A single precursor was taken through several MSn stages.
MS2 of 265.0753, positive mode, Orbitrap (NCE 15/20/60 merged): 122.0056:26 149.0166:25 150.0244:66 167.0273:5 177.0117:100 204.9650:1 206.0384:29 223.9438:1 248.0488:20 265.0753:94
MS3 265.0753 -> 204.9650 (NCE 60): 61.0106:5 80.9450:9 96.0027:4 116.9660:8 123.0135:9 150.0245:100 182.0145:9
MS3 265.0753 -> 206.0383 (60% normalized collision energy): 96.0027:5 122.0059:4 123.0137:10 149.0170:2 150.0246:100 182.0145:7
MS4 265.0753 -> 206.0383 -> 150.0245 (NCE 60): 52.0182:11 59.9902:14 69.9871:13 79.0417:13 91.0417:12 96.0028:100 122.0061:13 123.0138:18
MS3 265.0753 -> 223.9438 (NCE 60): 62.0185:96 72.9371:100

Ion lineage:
C11H13N4O2S+ -(C2H5NO)-> C9H8N3OS+ -(C2H2NO)-> C7H6N2S+
Adduct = [M+H]+
Formula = C11H12N4O2S
Smiles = C(=O)(NCCC(N)=O)c1ccc2nc(N)sc2c1
